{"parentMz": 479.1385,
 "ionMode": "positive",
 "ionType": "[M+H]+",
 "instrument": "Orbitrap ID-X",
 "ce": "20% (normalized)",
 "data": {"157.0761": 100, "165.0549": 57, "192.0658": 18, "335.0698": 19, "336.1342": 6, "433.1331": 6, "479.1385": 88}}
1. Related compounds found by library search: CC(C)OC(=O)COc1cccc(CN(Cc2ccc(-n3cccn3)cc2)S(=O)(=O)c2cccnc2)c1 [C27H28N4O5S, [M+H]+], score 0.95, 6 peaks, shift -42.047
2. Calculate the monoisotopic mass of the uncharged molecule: 478.1311
3. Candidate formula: C24H22N4O5S
4. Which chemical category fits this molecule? Pyrazoles
5. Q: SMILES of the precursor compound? O=C(O)COc1cccc(CN(Cc2ccc(-n3cccn3)cc2)S(=O)(=O)c2cccnc2)c1
6. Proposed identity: Taprenepag
